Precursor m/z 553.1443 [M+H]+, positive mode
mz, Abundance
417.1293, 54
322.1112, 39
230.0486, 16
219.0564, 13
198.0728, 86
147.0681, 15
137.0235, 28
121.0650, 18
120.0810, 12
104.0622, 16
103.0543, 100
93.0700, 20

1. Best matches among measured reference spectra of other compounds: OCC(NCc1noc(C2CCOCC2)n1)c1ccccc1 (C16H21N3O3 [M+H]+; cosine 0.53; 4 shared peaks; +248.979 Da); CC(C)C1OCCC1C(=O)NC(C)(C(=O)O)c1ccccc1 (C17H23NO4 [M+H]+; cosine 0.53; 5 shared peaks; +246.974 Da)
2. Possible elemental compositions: C23H22FN10O2PS (+0.1 ppm), C28H31ClF2O3S2 (-0.2 ppm), C28H23ClF2N4O4 (-1.0 ppm), C18H24ClF3N10O3S (-4.3 ppm), C26H28ClF3N4S2 (-4.7 ppm); 364 CHNOPSFCl formulas within 5 ppm
3. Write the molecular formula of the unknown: C28H23ClF2N4O4
4. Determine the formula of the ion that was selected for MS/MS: C28H24ClF2N4O4+
5. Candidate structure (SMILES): c1(C)cnc(Cl)nc1-c1ccc(N(Cc2ccc(CNC(=O)C(F)F)cc2)C(=O)c2ccc(O)cc2O)cc1
6. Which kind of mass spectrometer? Orbitrap ID-X
7. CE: stepped or merged NCE 15/20/30/60
